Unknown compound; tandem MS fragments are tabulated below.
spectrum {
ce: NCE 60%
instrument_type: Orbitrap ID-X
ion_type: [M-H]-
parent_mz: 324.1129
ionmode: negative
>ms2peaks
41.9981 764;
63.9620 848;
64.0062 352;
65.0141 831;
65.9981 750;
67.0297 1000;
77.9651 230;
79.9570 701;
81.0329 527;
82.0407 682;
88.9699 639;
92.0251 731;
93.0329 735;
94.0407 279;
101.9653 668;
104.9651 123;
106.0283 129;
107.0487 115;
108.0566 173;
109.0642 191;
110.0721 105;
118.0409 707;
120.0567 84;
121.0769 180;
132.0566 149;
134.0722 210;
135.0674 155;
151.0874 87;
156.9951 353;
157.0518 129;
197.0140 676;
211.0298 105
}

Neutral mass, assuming [M-H]-: 324.1129 + 1.0073 = 325.1202 Da.
Note: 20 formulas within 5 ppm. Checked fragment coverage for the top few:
C8H20ClN9OS +0.5 ppm, 69%
C10H17F2N5O5 +1.2 ppm, 68%
C13H19N5O3S -2.1 ppm, 99%
C13H16F5N3O -3.6 ppm, 74%
The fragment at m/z 63.9620 argues against C13H16F5N3O, since only C13H19N5O3S gives a fit, namely O2S-.
Assigned: C13H19N5O3S; ppm error -2.1; rings + double bonds 7.
Formulas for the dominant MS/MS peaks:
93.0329 C4H3N3-, loss of C9H15N2O3S
67.0297 C3H3N2-, loss of C10H15N3O3S
65.9981 C3NO-, loss of C10H18N4O2S
65.0141 C3HN2-, loss of C10H17N3O3S
63.9620 O2S-, loss of C13H18N5O
Identified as CCn1nccc1NS(=O)(=O)c1cnn2c1OCC(C)(C)C2 (molecular formula C13H19N5O3S).
